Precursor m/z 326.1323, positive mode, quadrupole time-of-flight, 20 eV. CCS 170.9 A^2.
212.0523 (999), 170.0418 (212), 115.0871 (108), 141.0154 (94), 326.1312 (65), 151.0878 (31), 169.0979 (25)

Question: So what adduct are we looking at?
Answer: [M+H]+
Question: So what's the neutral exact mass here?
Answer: 325.1238
Question: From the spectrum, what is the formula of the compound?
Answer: C15H17F2N3O3
Question: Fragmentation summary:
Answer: 212.0523 C10H8F2NO2+; 170.0418 C8H6F2NO+; 141.0154 C7H3F2O+; 115.0871 C5H11N2O+
Question: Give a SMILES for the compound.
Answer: CN1CCC(NC(=O)CCNC(=O)c2ccc(F)cc2F)C1=O
